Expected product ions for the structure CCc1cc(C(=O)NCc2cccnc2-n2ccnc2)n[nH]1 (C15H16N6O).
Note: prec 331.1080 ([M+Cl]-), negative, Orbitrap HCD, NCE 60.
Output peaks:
+++ (> 30 %): 67.0301 [C3H3N2-], 93.0459 [C5H5N2-], 144.0570 [C8H6N3-]
++ (5–30 %): 41.9984 [CNO-], 50.0034 [C3N-], 95.0615 [C5H7N2-]
